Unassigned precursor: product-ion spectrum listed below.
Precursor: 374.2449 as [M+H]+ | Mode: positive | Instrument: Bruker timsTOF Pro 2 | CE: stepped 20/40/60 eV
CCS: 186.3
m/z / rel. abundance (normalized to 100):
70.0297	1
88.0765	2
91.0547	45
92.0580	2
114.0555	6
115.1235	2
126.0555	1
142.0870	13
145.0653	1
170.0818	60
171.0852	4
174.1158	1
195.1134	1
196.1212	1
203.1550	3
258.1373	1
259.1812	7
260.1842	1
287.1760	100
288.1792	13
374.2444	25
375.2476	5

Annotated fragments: 287.1760 C17H23N2O2+, 170.0818 C8H12NO3+, 91.0547 C7H7+. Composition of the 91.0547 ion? C7H7+. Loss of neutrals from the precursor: C4H9NO (morpholine) to 287.1760. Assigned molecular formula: C21H31N3O3. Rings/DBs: 8. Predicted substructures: amide; tertiary amine; benzene ring; piperazine; morpholine. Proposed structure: CCC1CN(C(=O)CCC(=O)N2CCOCC2)CCN1Cc1ccccc1.
